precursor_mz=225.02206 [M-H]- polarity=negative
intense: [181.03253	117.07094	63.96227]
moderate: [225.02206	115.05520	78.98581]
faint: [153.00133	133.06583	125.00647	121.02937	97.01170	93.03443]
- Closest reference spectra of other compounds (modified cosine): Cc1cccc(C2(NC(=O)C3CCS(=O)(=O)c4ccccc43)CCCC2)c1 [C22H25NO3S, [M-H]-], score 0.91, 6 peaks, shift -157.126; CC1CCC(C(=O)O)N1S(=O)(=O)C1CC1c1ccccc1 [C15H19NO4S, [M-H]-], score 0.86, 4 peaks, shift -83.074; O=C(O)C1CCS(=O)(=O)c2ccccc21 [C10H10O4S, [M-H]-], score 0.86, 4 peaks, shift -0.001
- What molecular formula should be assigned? C10H10O4S
- What's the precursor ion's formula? C10H9O4S-
- Top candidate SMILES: O=C(O)c1ccc2c(c1)CCCS2(=O)=O
- MS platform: Orbitrap ID-X, MSn scans merged into one pseudo-MS2
- Energy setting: NCE 20/30/40/60 merged
